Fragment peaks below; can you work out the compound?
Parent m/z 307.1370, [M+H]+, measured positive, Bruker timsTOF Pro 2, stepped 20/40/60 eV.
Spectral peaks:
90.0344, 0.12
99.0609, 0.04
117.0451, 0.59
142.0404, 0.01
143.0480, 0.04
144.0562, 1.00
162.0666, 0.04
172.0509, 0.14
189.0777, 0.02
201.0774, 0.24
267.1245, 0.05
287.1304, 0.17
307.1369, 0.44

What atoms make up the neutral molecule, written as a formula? C15H16F2N4O. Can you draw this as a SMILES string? c1(C(=O)N2CCC(F)(F)C(C)C2)cccc(-n2cccn2)n1.
